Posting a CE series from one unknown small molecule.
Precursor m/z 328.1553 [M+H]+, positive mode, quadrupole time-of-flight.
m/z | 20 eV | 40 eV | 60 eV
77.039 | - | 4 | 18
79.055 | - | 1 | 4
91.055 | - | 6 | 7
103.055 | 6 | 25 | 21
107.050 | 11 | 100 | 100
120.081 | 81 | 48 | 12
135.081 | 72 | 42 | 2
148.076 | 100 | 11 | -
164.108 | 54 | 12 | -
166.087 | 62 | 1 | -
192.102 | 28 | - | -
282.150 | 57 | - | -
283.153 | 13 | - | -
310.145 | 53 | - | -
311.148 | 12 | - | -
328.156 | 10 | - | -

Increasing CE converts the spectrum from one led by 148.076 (C9H10NO+) to one led by 107.050 (C7H7O+).
1. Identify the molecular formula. C19H21NO4
2. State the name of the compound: 3-[2-(4-ethoxyphenyl)acetamido]-2-phenylpropanoic acid
3. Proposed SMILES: CCOc1ccc(CC(=O)NCC(C(=O)O)c2ccccc2)cc1
